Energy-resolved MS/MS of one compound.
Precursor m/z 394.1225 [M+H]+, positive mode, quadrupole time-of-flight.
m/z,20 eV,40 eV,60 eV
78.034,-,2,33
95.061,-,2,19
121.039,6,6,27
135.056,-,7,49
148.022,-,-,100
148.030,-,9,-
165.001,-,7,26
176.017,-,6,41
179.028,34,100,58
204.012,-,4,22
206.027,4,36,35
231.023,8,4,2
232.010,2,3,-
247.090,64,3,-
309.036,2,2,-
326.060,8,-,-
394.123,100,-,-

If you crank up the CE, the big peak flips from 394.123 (C21H20N3O3S+) to 148.022 (C8H6NS+).
- Major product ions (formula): 206.027 C10H8NO2S+; 204.012 C10H6NO2S+; 176.017 C9H6NOS+; 148.022 C8H6NS+; 135.056 C7H7N2O+; 121.039 C6H5N2O+; 95.061 C5H7N2+; 78.034 C5H4N+
- Identify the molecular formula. C21H19N3O3S
- Annotation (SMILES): c1cccc(N(C(=O)c2cnc(-c3ccc4c(c3)OCO4)s2)C2CCCC2)n1
